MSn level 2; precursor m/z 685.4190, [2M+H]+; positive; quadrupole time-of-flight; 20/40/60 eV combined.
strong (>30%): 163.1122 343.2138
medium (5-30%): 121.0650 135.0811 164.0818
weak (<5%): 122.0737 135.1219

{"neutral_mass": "342.2056", "formula": "C19H26N4O2", "fragments": "343.2138 C19H27N4O2+; 164.0818 C8H10N3O+; 163.1122 C11H15O+; 135.0811 C9H11O+; 121.0650 C8H9O+", "smiles": "CCCOc1cc(C)ccc1CNC(=O)NC1CCc2[nH]ncc2C1"}
